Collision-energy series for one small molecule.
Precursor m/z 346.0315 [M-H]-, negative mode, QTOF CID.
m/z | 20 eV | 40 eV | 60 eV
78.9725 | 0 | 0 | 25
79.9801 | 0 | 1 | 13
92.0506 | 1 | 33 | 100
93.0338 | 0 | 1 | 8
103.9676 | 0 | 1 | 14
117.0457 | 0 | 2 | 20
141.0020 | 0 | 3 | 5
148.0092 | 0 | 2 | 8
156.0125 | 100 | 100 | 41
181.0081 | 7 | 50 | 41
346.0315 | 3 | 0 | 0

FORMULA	C15H13N3O3S2
SMILES	NC(=O)CN(c1nc2ccccc2s1)S(=O)(=O)c1ccccc1
